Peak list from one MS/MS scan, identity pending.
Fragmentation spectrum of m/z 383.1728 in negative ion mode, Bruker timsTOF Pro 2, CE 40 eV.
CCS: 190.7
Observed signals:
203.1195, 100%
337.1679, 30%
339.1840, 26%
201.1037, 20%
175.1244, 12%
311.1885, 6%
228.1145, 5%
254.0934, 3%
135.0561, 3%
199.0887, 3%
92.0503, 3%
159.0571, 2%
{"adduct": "[M-H]-", "formula": "C20H24N4O4", "groups": "carboxylic acid; amide; benzene ring; piperidine; pyrazole", "smiles": "Cn1cc(CCC(=O)Nc2cccc(C(=O)N3CCCCC3C(=O)O)c2)cn1"}
